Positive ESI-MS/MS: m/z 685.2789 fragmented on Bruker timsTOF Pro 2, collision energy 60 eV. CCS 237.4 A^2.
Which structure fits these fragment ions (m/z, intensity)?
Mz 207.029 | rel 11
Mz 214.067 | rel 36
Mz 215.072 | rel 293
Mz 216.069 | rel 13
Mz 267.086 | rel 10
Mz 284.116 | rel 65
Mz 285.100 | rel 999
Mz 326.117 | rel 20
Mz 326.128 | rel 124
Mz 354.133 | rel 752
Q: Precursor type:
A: [2M+Na]+
Q: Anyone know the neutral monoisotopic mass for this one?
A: 331.1445
Q: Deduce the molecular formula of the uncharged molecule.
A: C16H18FN5O2
Q: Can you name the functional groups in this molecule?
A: amide; lactam; benzene ring; aryl fluoride
Q: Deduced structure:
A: N1(c2cccc(F)c2)CCCC(n2cc(CNC(C)=O)nn2)C1=O
Q: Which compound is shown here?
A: N-({1-[1-(3-fluorophenyl)-2-oxopiperidin-3-yl]-1H-1,2,3-triazol-4-yl}methyl)acetamide
